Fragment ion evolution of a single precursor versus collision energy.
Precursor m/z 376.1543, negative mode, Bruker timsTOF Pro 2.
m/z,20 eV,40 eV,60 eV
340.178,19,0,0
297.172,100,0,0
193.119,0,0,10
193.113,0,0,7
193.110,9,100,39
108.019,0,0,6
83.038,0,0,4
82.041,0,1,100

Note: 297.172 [C17H21N4O-] is the top peak at low CE, replaced by 82.041 [C3H4N3-] once the energy is high.
adduct: [M+Cl]-
fragments: 340.178 C18H22N5O2-; 297.172 C17H21N4O-; 193.110 C9H13N4O-; 82.041 C3H4N3-
formula: C18H23N5O2
smiles: NC(=O)N1CCCC(C(=O)Nc2ccnn2CCc2ccccc2)C1
